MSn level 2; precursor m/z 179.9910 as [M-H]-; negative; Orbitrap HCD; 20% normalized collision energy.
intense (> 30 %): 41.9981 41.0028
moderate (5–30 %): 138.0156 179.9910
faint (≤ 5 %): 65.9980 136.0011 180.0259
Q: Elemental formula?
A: C5H2F3NO3
Q: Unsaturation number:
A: 4
Q: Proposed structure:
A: FC(F)(F)c1cc(C(=O)O)on1
